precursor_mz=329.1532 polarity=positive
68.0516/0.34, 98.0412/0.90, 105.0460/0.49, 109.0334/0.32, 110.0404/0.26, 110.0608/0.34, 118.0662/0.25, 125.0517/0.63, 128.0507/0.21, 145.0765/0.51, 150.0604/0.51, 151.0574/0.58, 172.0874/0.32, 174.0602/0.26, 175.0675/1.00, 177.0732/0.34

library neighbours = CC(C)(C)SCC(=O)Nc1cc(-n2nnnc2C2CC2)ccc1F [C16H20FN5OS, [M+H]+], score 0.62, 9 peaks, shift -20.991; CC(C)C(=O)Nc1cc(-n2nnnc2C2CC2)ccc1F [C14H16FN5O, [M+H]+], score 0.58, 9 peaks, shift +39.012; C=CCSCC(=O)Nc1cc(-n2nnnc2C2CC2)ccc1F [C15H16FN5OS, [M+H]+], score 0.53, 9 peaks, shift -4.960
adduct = [M+H]+
neutral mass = 328.1448
formula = C16H17FN6O
fragments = 175.0675 C10H8FN2+, 174.0602 C10H7FN2+, 110.0608 C6H8NO+, 110.0404 C6H5FN+, 109.0334 C6H4FN+, 68.0516 C4H6N+
rdbe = 11
smiles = Cc1noc(C)c1CNc1ccc(F)c(-n2nnnc2C2CC2)c1
name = 3-(5-cyclopropyl-1H-1,2,3,4-tetrazol-1-yl)-N-[(3,5-dimethyl-1,2-oxazol-4-yl)methyl]-4-fluoroaniline
instrument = Bruker timsTOF Pro 2
collision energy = 60 eV
ccs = 172.7
